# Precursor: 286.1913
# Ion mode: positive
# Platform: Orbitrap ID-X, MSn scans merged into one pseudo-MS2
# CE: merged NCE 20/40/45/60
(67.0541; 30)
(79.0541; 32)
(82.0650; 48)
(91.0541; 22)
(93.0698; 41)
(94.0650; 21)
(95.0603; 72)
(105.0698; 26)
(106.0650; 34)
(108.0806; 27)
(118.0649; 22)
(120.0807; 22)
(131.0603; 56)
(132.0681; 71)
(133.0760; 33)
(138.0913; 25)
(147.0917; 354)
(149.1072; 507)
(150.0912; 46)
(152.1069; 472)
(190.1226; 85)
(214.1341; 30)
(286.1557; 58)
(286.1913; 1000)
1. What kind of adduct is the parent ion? [M+H-H2O]+
2. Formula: C17H25N3O2
3. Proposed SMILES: Cn1nccc1C1OCCC1CN1CC2CC3CC2C1C3O
